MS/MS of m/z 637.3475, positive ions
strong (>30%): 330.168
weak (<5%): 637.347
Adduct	[2M+Na]+
Formula	C17H25NO4
Precursor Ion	C34H50N2NaO8+
Instrument	Bruker timsTOF Pro 2
Collision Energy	20 eV
Ccs	263.0
